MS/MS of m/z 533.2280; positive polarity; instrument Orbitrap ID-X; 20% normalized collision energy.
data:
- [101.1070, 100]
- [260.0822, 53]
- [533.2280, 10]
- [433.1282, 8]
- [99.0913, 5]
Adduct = [M+H]+
Neutral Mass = 532.2198
Precursor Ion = C29H28F3N6O+
Fragments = 433.1282 C24H16F3N4O+; 260.0822 C16H10N3O+; 101.1070 C5H13N2+; 99.0913 C5H11N2+
Formula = C29H27F3N6O
Rdbe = 18
Class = Benzenoids > Benzene and substituted derivatives > Anilides
Groups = amide; tertiary amine; benzene ring; piperazine; imidazole; trifluoromethyl; alkyne
Smiles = Cc1ccc(C(=O)Nc2ccc(CN3CCN(C)CC3)c(C(F)(F)F)c2)cc1C#Cc1cnc2cccnn12
Name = Ponatinib
